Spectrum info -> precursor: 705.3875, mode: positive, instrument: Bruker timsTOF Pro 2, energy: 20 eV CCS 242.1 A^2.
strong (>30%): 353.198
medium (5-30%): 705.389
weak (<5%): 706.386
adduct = [2M+H]+
neutral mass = 352.1899
formula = C20H24N4O2
precursor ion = C40H49N8O4+
